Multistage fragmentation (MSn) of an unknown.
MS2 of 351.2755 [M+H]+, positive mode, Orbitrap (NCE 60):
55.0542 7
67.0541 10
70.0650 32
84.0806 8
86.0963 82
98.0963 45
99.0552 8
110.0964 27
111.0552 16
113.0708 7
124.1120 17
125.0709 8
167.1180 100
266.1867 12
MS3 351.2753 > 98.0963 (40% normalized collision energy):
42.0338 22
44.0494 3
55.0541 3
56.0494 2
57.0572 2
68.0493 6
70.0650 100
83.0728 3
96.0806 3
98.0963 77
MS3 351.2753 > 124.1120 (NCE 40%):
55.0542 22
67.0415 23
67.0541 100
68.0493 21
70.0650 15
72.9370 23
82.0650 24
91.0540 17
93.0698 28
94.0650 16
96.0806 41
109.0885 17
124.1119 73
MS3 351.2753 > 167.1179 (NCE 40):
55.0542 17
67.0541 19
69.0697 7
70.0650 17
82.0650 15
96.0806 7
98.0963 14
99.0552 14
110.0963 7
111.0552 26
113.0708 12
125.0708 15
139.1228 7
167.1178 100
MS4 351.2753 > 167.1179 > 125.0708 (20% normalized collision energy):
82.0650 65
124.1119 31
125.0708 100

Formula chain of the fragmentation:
C19H35N4O2+ -(C13H23N3O2)-> C6H12N+
C19H35N4O2+ -(C11H21N3O2)-> C8H14N+
C19H35N4O2+ -(C10H20N2O)-> C9H15N2O+ -(C3H6)-> C6H9N2O+
Formula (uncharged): C19H34N4O2
Identify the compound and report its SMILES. CN1C2CCC1CN(C(=O)C(=O)NCC(C)(C)N1CCCCC1)CC2
